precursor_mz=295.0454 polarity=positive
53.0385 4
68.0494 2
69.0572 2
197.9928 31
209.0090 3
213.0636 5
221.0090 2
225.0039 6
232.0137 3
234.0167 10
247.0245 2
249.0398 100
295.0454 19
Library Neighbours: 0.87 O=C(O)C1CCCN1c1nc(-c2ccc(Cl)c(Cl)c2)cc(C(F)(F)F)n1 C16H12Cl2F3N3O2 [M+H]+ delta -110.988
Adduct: [M+H]+
Formula: C11H10ClF3N2O2
Precursor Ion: C11H11ClF3N2O2+
Fragments: 249.0398 C10H9ClF3N2+; 234.0167 C9H6ClF3N2+; 232.0137 C10H6ClF3N+; 225.0039 C7H5ClF3N2O+; 213.0636 C10H8F3N2+; 53.0385 C4H5+
Neutral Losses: CH2O2 (formic acid (or H2O + CO)) to 249.0398
Rdbe: 6
Groups: carboxylic acid; pyridine; pyrrolidine; trifluoromethyl; aryl chloride
Smiles: O=C(O)C1CCCN1c1ncc(C(F)(F)F)cc1Cl
Name: 1-[3-chloro-5-(trifluoromethyl)pyridin-2-yl]-pyrrolidine-2-carboxylic acid
Instrument: Orbitrap ID-X
Collision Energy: NCE 20/30/60 merged
